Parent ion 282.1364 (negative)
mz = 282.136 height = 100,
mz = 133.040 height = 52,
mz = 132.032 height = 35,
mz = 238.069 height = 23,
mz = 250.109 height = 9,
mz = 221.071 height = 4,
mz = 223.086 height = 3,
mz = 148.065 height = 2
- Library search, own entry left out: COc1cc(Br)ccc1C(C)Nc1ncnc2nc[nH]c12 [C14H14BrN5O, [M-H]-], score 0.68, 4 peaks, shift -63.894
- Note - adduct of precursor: [M-H]-
- What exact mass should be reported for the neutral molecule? 283.1433
- Formulas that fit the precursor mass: C12H26FNOS2 (-1.1 ppm), C15H17N5O (+1.3 ppm), C13H22N3O2P (-4.5 ppm), C8H22N5O4P (+9.7 ppm); 17 CHNOPSFCl formulas within 10 ppm
- What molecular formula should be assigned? C15H17N5O
- Identify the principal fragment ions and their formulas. 250.109 C14H12N5-, 132.032 C5H2N5-
- Annotated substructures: methoxy; benzene ring; imidazole; pyrimidine
- Compound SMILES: CCC(Nc1ncnc2nc[nH]c12)c1ccccc1OC
- State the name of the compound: N-[1-(2-methoxyphenyl)propyl]-7H-purin-6-amine
- Instrument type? Bruker timsTOF Pro 2
- Which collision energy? 20/40/60 eV combined
- Collision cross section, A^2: 178.2
